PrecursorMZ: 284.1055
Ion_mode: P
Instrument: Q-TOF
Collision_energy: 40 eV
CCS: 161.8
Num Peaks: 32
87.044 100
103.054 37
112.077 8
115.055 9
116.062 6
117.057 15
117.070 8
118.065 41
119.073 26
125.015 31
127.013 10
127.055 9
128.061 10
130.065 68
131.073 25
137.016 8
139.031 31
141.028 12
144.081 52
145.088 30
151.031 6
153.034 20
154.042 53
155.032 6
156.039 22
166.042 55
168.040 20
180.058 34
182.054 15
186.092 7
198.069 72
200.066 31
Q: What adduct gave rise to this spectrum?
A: [M+H]+
Q: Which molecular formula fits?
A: C14H18ClNO3
Q: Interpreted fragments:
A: 198.069 C10H13ClNO+, 130.065 C9H8N+, 87.044 C4H7O2+
Q: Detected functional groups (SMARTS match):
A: carboxylic acid; tertiary amine; benzene ring; morpholine; aryl chloride
Q: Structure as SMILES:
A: O=C(O)CCCN1CCOC(c2ccccc2Cl)C1
